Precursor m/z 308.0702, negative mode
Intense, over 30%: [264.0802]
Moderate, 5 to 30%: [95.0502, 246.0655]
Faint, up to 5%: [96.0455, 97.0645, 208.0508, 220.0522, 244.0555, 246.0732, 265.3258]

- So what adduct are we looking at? [M-H]-
- Candidate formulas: C8H16ClN7O2S (0.0 ppm), C16H11F4NO (-0.6 ppm), C12H17ClFNO5 (-1.5 ppm), C15H16ClNO4 (+2.2 ppm); 55 CHNOPSFCl formulas within 10 ppm
- Which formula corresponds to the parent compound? C15H16ClNO4
- 2D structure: O=C(O)C(NC(=O)C1CC2CCC1O2)c1ccc(Cl)cc1
- Instrument: Bruker timsTOF Pro 2
- CE: stepped 20/40/60 eV
- CCS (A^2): 270.3
